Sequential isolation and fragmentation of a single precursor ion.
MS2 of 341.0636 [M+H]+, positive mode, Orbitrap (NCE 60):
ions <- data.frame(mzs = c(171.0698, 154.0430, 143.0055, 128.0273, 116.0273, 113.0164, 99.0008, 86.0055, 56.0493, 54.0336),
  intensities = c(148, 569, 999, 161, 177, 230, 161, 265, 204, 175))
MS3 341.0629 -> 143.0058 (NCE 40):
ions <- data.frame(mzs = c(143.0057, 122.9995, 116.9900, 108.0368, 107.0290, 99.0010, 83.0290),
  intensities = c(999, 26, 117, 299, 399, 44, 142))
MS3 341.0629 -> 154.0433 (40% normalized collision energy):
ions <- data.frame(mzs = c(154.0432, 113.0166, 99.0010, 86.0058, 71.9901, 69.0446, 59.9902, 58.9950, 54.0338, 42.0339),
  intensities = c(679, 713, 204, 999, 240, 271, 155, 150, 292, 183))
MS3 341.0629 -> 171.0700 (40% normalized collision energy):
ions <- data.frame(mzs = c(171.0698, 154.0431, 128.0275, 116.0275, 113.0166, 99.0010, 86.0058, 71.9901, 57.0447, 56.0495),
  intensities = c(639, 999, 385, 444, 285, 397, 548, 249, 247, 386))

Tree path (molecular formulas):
C14H15ClFN4OS+ -(C7H10N4OS)-> C7H5ClF+
C14H15ClFN4OS+ -(C8H7ClFNO)-> C6H8N3S+
C14H15ClFN4OS+ -(C8H4ClFO)-> C6H11N4S+
Question: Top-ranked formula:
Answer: C14H14ClFN4OS
Question: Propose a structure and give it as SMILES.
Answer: Cc1nnc(N2CC(NC(=O)Cc3c(F)cccc3Cl)C2)s1
Question: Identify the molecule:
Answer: 2-(2-Chloro-6-fluorophenyl)-N-[1-(5-methyl-1,3,4-thiadiazol-2-yl)azetidin-3-yl]acetamide
